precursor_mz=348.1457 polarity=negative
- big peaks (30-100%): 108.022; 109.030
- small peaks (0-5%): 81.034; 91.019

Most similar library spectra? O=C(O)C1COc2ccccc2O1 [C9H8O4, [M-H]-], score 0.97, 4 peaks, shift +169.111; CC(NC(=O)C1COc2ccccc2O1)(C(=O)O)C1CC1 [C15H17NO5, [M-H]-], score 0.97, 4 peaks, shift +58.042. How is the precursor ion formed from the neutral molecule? [M-H]-. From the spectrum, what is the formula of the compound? C18H23NO6. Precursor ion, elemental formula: C18H22NO6-. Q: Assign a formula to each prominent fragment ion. 109.030 C6H5O2-, 108.022 C6H4O2-. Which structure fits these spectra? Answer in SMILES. CCCN(CC1COc2ccccc2O1)C(=O)C1CCC(C(=O)O)O1. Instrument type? Bruker timsTOF Pro 2. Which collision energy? 60 eV. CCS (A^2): 183.5.
